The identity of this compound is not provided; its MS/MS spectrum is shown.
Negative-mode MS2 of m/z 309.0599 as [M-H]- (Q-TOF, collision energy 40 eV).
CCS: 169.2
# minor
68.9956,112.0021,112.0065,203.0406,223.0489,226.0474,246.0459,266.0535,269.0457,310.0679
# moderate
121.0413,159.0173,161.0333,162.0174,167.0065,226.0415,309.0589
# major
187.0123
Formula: C13H9F3N4O2. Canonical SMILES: NC(=O)c1ccc(C(=O)Nc2cc(C(F)(F)F)ccn2)nc1.
